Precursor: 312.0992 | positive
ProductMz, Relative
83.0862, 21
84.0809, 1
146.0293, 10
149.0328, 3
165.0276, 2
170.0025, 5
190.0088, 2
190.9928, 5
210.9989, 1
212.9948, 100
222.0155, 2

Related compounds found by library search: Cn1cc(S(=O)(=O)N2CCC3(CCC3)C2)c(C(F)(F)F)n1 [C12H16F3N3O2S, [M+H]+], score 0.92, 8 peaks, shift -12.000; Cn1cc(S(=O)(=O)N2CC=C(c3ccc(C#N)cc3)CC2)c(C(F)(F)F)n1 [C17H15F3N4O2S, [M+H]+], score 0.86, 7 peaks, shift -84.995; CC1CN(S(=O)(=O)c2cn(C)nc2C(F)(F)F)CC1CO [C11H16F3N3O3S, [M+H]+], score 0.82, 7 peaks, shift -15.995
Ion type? [M+H]+
Which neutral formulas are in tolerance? C11H16F3N3O2S (+1.3 ppm), C15H18ClNO4 (-1.6 ppm), C16H14ClN5 (-5.9 ppm), C13H17N3O4S (-6.6 ppm), C8H18Cl2F3N5 (+9.0 ppm); 51 CHNOPSFCl formulas within 10 ppm
What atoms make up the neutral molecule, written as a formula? C11H16F3N3O2S
Determine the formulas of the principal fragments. 212.9948 C5H4F3N2O2S+, 170.0025 C5H4N3O2S+, 83.0862 C6H11+
Connectivity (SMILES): CC1(C)CCCN1S(=O)(=O)c1cn(C)nc1C(F)(F)F
Molecule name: 4-[(2,2-dimethylpyrrolidin-1-yl)sulfonyl]-1-methyl-3-(trifluoromethyl)-1H-pyrazole
Instrument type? Bruker timsTOF Pro 2
Collision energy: 40 eV
CCS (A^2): 156.3
